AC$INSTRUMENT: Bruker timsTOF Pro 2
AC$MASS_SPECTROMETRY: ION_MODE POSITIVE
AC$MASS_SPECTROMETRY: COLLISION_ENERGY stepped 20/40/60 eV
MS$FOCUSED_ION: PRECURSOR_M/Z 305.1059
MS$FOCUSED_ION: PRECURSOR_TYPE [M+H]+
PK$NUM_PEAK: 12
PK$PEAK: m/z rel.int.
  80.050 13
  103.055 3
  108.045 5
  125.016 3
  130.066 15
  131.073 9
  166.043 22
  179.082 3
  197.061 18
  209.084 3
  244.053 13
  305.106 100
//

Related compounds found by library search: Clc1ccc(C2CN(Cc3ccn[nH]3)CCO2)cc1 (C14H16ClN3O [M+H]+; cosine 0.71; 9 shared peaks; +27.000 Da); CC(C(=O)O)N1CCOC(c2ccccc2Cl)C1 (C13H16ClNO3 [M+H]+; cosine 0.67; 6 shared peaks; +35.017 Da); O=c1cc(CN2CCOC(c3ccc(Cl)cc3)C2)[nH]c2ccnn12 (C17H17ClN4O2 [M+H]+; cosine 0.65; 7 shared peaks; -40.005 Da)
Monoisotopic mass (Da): 304.0979
Which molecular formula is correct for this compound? C16H17ClN2O2
Peak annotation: 244.053 C14H11ClNO+, 166.043 C9H9ClN+, 131.073 C9H9N+, 130.066 C9H8N+, 80.050 C5H6N+
Best-matching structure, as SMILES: C1COC(c2ccc(Cl)cc2)CN1Cc1cc[nH]c(=O)c1
